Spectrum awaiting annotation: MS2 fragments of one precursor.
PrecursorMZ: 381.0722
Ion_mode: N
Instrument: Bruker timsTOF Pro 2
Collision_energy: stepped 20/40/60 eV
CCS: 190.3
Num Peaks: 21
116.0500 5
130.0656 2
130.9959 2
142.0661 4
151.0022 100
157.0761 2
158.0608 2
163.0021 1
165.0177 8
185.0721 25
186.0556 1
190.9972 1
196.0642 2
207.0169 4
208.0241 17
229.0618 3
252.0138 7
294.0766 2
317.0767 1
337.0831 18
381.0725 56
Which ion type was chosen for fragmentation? [M-H]-. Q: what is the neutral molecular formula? C20H15FN2O3S. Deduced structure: c1(C(=O)NC(Cc2c[nH]c3ccccc23)C(=O)O)cc2cc(F)ccc2s1. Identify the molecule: (2S)-2-[(5-fluoro-1-benzothiophen-2-yl)formamido]-3-(1H-indol-3-yl)propanoic acid.
